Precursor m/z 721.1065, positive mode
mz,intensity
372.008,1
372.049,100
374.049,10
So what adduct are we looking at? [2M+Na]+. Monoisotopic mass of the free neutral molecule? 349.0584. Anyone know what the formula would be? C17H13F2NO3S. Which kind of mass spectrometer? Bruker timsTOF Pro 2. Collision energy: 40 eV. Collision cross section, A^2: 245.7.
